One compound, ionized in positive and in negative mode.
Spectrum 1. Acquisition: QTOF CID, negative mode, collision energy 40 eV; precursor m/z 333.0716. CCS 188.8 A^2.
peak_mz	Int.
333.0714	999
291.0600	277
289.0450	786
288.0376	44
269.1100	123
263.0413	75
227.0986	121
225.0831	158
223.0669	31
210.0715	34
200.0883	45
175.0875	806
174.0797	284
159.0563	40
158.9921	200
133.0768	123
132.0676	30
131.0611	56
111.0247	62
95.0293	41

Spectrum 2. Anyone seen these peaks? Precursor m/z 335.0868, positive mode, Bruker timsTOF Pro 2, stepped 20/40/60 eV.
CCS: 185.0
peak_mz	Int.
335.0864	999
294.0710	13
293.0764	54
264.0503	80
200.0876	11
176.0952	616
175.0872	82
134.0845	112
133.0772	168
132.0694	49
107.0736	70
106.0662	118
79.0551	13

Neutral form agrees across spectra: 334.0789 from 333.0716 as [M-H]-; 334.0795 from 335.0868 as [M+H]+.
Q: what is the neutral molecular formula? C16H15FN2O3S. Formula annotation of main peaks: from the [M-H]- precursor, 291.0600 C14H12FN2O2S-, 289.0450 C14H10FN2O2S-, 175.0875 C10H11N2O-, 174.0797 C10H10N2O-, 158.9921 C6H4FO2S-. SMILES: CC(=O)N1Cc2ccc(NS(=O)(=O)c3ccc(F)cc3)cc2C1. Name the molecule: N-(2-acetyl-2,3-dihydro-1H-isoindol-5-yl)-4-fluorobenzene-1-sulfonamide.
